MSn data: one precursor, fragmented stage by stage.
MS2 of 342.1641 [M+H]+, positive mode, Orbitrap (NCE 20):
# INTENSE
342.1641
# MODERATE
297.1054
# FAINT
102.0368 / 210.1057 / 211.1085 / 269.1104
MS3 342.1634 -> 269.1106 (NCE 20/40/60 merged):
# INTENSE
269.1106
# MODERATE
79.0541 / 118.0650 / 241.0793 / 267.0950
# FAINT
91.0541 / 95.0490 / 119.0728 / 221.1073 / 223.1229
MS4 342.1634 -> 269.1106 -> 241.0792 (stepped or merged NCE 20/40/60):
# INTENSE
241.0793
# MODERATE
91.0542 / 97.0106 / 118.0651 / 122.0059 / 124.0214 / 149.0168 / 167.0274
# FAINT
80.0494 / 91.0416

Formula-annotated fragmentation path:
C19H24N3OS+ -(C3H7NO)-> C16H17N2S+ -(C2H4)-> C14H13N2S+
1. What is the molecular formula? C19H23N3OS
2. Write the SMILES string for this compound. Cc1cccc(-c2nc3c(c(SCC(=O)N(C)C)n2)CCCC3)c1
